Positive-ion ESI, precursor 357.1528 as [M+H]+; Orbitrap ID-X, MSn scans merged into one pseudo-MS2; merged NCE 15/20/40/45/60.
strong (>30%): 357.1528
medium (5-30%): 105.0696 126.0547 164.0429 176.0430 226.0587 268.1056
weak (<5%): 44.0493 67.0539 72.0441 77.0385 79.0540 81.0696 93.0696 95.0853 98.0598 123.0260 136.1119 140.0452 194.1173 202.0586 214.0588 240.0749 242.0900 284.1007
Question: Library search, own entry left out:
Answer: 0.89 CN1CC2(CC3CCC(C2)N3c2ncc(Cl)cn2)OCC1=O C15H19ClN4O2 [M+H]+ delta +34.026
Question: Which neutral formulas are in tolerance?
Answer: C13H23ClF6N2 (+0.4 ppm), C16H19F3N4O2 (-1.4 ppm), C9H19F3N10S (-3.3 ppm), C15H26F2O5S (-3.9 ppm), C16H25ClN4OS (+5.0 ppm); 38 CHNOPSFCl formulas within 5 ppm
Question: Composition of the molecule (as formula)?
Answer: C16H19F3N4O2
Question: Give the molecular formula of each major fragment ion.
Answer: 268.1056 C13H13F3N3+; 226.0587 C10H7F3N3+; 202.0586 C8H7F3N3+; 194.1173 C11H16NO2+; 176.0430 C6H5F3N3+; 164.0429 C5H5F3N3+; 126.0547 C6H8NO2+; 105.0696 C8H9+
Question: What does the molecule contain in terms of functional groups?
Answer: lactam, piperidine, morpholine, pyrrolidine, pyrimidine, trifluoromethyl
Question: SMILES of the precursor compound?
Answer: CN1CC2(CC3CCC(C2)N3c2nccc(C(F)(F)F)n2)OCC1=O
